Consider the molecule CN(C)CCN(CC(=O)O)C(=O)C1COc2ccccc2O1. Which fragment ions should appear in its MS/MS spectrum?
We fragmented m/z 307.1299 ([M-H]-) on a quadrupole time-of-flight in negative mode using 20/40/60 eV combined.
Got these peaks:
108.021/0.30 <C6H4O2->
109.029/0.95 <C6H5O2->
145.098/1.00 <C6H13N2O2->
263.140/0.12 <C14H19N2O3->
307.132/0.03 <C15H19N2O5->
